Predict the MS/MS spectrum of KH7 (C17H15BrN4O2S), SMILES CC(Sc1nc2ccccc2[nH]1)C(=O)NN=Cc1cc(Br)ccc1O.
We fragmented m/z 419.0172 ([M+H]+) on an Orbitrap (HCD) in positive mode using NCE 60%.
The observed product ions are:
DOMINANT, over 30%: m/z 151.0327 [C7H7N2S+] / 177.0486 [C9H9N2S+] / 198.9632
INTERMEDIATE, 5 to 30%: m/z 44.0496 [C2H6N+] / 93.0575 [C6H7N+] / 119.0368 [C7H5NO+] / 119.0606 [C7H7N2+] / 142.9494 [C5H4Br+] / 197.9554 [C7H5BrNO+] / 205.0436 [C10H9N2OS+] / 240.9978 [C9H10BrN2O+]
MINOR, up to 5%: m/z 170.9446 [C6H4BrO+]
